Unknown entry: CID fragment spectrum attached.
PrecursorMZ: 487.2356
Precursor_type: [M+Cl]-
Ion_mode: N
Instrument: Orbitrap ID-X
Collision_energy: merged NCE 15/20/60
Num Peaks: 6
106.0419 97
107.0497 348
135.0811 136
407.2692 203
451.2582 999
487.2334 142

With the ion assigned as [M+Cl]-, the free molecule has mass 487.2356 - 34.9694 = 452.2662.
44 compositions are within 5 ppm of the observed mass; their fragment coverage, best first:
C22H36F4N2O3 0.0 ppm, 100%
C21H37N6O3P -0.6 ppm, 100%
C22H37ClN6O2 -1.0 ppm, 100%
C23H40F3O3P -1.1 ppm, 100%
C27H36N2O4 -2.9 ppm, 100%
Tie-break: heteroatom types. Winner C27H36N2O4 (-2.9 ppm, RDBE 11); runner-up C22H36F4N2O3 needs more element kinds.
Going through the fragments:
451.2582 C27H35N2O4-, loss of hydrogen chloride (ClH)
407.2692 C26H35N2O2-, loss of CHClO2
135.0811 C9H11O-, loss of C18H25ClN2O3
107.0497 C7H7O-, loss of C20H29ClN2O3
Observed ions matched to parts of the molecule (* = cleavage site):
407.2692 *c1ccc(CC(=O)NC(CC(C)C)c2ccccc2N2CCCCC2)cc1OCC
135.0811 *Cc1ccc(*)c(OCC)c1
NPClassifier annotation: Terpenoids / Diterpenoids
Source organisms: Salvia regla
Spectrum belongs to Repaglinide (C27H36N2O4); structure given as CCOc1cc(CC(=O)NC(CC(C)C)c2ccccc2N2CCCCC2)ccc1C(=O)O.
